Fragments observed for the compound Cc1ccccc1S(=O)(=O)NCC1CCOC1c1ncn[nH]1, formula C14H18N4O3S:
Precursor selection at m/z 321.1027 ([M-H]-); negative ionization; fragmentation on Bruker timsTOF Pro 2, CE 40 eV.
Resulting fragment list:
mass:
78.9736; 106.0663; 108.0571; 170.0284
rel_int:
4; 12; 9; 100
ann:
HNO2S-; -; C5H6N3-; C7H8NO2S-
